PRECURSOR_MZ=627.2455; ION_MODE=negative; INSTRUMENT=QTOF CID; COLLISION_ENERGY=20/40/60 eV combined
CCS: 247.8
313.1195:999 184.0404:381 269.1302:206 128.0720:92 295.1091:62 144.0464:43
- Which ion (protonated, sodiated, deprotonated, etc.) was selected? [2M-H]-
- Monoisotopic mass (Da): 314.1267
- Which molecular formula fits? C17H18N2O4
- Determine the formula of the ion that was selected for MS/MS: C34H35N4O8-
- Write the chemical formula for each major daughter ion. 313.1195 C17H17N2O4-, 295.1091 C17H15N2O3-, 269.1302 C16H17N2O2-, 184.0404 C11H6NO2-, 128.0720 C6H10NO2-
- SMILES: O=c1ccn(CC(=O)N2CCCCC2C(=O)O)c2ccccc12
